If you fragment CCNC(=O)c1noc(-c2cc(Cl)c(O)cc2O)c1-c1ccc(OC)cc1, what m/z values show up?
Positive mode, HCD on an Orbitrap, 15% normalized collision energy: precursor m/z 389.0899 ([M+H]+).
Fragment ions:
148.0753 : 38; 170.9842 : 110; 174.0547 : 22; 202.0498 : 22; 219.1128 : 65; 289.0266 : 21; 318.0529 : 1000; 344.0314 : 60; 389.0902 : 342
